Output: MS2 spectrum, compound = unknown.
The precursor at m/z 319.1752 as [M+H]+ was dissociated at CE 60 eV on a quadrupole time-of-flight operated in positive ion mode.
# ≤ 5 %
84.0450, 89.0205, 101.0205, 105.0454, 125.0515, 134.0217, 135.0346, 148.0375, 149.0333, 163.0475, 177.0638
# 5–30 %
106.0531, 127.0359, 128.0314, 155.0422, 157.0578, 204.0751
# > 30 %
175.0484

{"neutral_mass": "318.1667", "precursor_ion": "C14H22F3N4O+", "fragments": "204.0751 C8H9F3N3+; 175.0484 C7H6F3N2+", "formula": "C14H21F3N4O", "rdbe": "5", "smiles": "CC(C)(C)NC(=O)CCN1CCc2[nH]nc(C(F)(F)F)c2C1"}
